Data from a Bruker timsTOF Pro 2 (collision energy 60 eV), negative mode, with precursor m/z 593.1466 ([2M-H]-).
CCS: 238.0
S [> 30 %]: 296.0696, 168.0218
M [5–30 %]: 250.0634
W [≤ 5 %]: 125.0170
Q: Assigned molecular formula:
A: C14H16ClNO4
Q: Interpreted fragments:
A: 296.0696 C14H15ClNO4-; 250.0634 C13H13ClNO2-; 168.0218 C8H7ClNO-
Q: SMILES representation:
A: O=C(O)C1(O)CCN(C(=O)c2ccc(C)c(Cl)c2)CC1
Q: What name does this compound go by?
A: 1-(3-chloro-4-methylbenzoyl)-4-hydroxypiperidine-4-carboxylic acid
